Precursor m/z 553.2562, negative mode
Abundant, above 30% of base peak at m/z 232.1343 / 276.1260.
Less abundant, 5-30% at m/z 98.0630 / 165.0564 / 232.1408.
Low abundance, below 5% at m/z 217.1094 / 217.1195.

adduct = [2M-H]-
neutral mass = 277.1314
formula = C15H19NO4
fragments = 276.1260 C15H18NO4-, 232.1343 C14H18NO2-, 165.0564 C9H9O3-, 98.0630 C5H8NO-
smiles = COc1cc(C(=O)O)ccc1CCNC(=O)C1CCC1
instrument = Bruker timsTOF Pro 2
collision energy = 40 eV
ccs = 229.4
